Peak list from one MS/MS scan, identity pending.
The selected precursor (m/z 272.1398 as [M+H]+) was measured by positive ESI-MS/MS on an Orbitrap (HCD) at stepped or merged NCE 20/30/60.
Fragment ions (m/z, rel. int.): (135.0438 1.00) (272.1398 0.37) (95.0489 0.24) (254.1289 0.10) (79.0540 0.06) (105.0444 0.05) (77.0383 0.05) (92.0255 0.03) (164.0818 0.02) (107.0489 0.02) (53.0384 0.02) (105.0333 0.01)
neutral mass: 271.1321
precursor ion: C15H18N3O2+
fragments: 254.1289 C15H16N3O+; 135.0438 C8H7O2+; 105.0444 C6H5N2+; 95.0489 C6H7O+; 92.0255 C6H4O+; 79.0540 C6H7+; 77.0383 C6H5+
neutral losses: H2O (water) to 254.1289
diagnostic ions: 135.0438 = methylenedioxybenzyl or methoxybenzoyl, 77.0383 = phenyl
formula: C15H17N3O2
rdbe: 9
groups: amide; methoxy; benzene ring; pyrazole
smiles: C1CC1c1[nH]nc(NC(=O)c2ccccc2OC)c1C
